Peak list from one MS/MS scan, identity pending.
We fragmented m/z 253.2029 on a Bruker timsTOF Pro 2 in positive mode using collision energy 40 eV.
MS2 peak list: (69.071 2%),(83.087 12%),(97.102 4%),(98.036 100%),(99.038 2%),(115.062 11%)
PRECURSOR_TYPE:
[M+H]+
Parent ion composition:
C13H25N4O+
Fragment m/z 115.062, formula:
C3H7N4O+
Identify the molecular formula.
C13H24N4O
Unsaturation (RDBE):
4
Write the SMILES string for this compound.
CC(C)CCC1CCCC1NCc1nc(=O)[nH][nH]1
